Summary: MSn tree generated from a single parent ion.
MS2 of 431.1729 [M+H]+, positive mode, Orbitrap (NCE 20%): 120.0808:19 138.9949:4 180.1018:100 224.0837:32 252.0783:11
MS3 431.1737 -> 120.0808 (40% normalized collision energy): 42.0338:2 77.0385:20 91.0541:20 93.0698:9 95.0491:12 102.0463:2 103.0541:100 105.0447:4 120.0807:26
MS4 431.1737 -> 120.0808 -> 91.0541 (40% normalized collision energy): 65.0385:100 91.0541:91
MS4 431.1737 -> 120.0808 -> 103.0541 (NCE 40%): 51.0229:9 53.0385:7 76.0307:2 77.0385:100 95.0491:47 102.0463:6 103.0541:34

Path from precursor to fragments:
C23H28ClN2O4+ -(C15H18ClNO4)-> C8H10N+ -(CH3N)-> C7H7+
C23H28ClN2O4+ -(C15H18ClNO4)-> C8H10N+ -(H3N)-> C8H7+
{"formula": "C23H27ClN2O4", "smiles": "C(=O)(OC)C(Cc1ccccc1)NC(=O)C(CC(C)C)NC(=O)c1ccc(Cl)cc1"}
